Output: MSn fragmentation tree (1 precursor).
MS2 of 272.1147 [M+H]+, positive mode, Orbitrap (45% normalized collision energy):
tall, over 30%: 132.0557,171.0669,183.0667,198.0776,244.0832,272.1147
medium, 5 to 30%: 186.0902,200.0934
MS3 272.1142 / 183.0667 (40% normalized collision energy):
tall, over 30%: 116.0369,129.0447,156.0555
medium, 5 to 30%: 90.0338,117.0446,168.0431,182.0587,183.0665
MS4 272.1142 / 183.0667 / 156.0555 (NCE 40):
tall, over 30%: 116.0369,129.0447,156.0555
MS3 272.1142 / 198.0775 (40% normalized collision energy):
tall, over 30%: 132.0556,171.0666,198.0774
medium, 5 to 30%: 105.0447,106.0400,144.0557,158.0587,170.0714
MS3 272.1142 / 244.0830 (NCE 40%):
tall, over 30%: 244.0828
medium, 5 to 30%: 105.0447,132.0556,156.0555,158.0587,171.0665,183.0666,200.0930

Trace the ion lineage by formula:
C13H14N5O2+, minus C3H7NO2 gives C10H7N4+, minus CHN gives C9H6N3+
C13H14N5O2+, minus C3H6O2 gives C10H8N5+
C13H14N5O2+, minus C2H4 gives C11H10N5O2+
Formula: C13H13N5O2
Smiles: CCn1ncc(-c2ccnc3cc(C(=O)O)nn23)c1C
